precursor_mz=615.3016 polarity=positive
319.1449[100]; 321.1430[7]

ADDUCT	[2M+Na]+
FORMULA	C15H24N2O2S
PRECURSOR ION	C30H48N4NaO4S2+
INSTRUMENT	Bruker timsTOF Pro 2
COLLISION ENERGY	20 eV
CCS	241.9
